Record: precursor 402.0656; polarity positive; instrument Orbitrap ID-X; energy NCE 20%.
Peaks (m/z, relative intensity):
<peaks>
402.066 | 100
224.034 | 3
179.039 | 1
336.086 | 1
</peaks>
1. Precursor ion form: [M+H]+
2. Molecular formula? C20H11N5O3S
3. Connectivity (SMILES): N=C1C(=Cc2coc3ccccc3c2=O)C(=O)N=C2SC(c3ccncc3)=NN12
